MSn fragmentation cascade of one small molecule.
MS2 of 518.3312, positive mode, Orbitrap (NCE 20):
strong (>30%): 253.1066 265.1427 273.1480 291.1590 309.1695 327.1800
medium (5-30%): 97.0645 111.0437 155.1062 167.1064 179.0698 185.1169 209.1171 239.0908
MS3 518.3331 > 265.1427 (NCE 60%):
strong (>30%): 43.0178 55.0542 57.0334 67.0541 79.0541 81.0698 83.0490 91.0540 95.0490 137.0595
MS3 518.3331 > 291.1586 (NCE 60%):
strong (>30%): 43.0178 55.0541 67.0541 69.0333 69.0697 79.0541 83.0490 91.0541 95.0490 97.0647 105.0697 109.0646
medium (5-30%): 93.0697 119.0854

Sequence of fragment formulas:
C26H48NO9+ -(C11H27NO5)-> C15H21O4+
C26H48NO9+ -(C9H25NO5)-> C17H23O4+
Q: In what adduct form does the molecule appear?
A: [M+NH4]+
Q: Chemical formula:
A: C26H44O9
Q: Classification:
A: Fatty acids and conjugates
Q: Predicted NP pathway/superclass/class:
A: Polyketides > Linear polyketides
Q: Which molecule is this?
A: Mupirocin
Q: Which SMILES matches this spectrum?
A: CC(=CC(=O)OCCCCCCCCC(=O)O)CC1OCC(CC2OC2C(C)C(C)O)C(O)C1O
Q: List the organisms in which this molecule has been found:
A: Pseudomonas fluorescens
